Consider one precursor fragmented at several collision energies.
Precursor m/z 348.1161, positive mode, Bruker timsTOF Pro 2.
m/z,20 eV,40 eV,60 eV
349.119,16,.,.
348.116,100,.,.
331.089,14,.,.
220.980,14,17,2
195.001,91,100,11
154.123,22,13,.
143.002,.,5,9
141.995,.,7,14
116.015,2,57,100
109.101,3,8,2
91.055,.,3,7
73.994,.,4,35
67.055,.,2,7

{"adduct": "[M+H]+", "fragments": "331.089 C12H19N4O3S2+; 220.980 C4H5N4O3S2+; 154.123 C9H16NO+", "formula": "C12H21N5O3S2", "smiles": "CS(=O)(=O)Nc1nnc(NC(=O)C2CCCCCCC2N)s1"}
